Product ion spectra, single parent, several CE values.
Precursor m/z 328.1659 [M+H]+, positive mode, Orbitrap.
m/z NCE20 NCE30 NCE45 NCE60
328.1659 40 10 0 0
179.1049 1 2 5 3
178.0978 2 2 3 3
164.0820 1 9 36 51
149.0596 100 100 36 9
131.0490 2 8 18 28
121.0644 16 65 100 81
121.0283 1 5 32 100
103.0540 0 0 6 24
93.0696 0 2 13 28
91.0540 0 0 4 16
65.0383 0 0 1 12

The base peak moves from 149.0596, C9H9O2+, at the lowest energy to 121.0283, C7H5O2+, at the highest.
Note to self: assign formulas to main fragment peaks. 164.0820 C8H10N3O+, 149.0596 C9H9O2+, 131.0490 C9H7O+, 121.0644 C8H9O+, 121.0283 C7H5O2+, 103.0540 C8H7+, 93.0696 C7H9+, 91.0540 C7H7+. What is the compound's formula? C18H21N3O3. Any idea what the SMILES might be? CCOc1ccccc1C(=O)N1CCN(C)c2nc(OC)ccc21.
